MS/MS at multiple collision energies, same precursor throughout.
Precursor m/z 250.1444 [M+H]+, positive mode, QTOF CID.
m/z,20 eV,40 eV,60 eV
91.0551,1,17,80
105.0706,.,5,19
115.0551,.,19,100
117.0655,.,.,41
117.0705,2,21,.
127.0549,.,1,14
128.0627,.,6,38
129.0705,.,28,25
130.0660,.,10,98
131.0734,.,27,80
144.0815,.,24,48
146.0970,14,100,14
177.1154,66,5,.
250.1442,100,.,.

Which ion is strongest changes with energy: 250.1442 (C14H20NO3+) at the low end, 115.0551 (C9H7+) at the high end.
FRAGMENTS: 177.1154 C11H15NO+, 146.0970 C10H12N+, 144.0815 C10H10N+, 131.0734 C9H9N+, 130.0660 C9H8N+, 129.0705 C10H9+, 128.0627 C10H8+, 127.0549 C10H7+
FORMULA: C14H19NO3
SMILES: CC(C(=O)O)N1CCOC(C)(c2ccccc2)C1
NAME: 2-(2-methyl-2-phenylmorpholin-4-yl)propanoic acid
